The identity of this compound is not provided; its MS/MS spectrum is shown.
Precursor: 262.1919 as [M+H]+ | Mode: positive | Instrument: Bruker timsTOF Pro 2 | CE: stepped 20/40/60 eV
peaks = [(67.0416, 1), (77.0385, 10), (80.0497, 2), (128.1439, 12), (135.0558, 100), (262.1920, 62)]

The [M+H]+ assignment implies a neutral mass of 262.1919 - 1.0073 = 261.1846 Da.
Neutral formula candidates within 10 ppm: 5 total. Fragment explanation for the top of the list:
C15H23N3O +2.0 ppm, 100%
C13H28NO2P -4.4 ppm, 91%
C14H28ClNO -5.0 ppm, 90%
C8H20FN9 +7.9 ppm, 92%
Taking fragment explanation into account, C15H23N3O ranks highest (+2.0 ppm; RDBE 6).
Diagnostic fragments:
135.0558 C7H7N2O+, loss of C8H17N
128.1439 C8H18N+, loss of C7H6N2O
77.0385 C6H5+, loss of C9H19N3O
Verdict: n1[nH]c2c(c1C(=O)N1CCCC(CC)CC1)CCC2 (formula C15H23N3O).
